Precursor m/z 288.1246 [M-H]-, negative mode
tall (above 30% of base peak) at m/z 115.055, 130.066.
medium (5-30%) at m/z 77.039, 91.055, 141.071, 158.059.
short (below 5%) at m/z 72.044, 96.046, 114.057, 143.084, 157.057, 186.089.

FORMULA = C16H19NO4
PRECURSOR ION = C16H18NO4-
SMILES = CC(O)(CNC(=O)C1CC12CCc1ccccc12)C(=O)O
INSTRUMENT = Bruker timsTOF Pro 2
COLLISION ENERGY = 60 eV
CCS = 178.9
